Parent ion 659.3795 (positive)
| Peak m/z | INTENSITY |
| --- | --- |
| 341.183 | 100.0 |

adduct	[2M+Na]+
formula	C18H26N2O3
fragments	341.183 C18H26N2NaO3+
instrument	Bruker timsTOF Pro 2
collision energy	20 eV
ccs	250.5
